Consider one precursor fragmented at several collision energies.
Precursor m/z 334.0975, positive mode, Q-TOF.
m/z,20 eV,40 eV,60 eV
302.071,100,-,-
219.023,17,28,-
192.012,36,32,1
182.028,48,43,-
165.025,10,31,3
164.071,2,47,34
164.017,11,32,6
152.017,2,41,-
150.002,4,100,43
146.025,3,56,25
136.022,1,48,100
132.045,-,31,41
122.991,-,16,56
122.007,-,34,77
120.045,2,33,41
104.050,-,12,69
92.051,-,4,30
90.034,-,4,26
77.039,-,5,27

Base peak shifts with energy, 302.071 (C13H12N5O2S+) first, then 136.022 (C7H6NS+) at the top of the ramp.
1. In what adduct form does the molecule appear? [M+H]+
2. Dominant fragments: 302.071 C13H12N5O2S+; 192.012 C9H6NO2S+; 182.028 C8H8NO2S+; 165.025 C6H5N4S+; 164.071 C9H10NO2+; 164.017 C8H6NOS+; 146.025 C8H4NO2+; 136.022 C7H6NS+
3. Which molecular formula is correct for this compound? C14H15N5O3S
4. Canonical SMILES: COC(=O)c1cccc(NC(=O)CSc2nnnn2C2CC2)c1
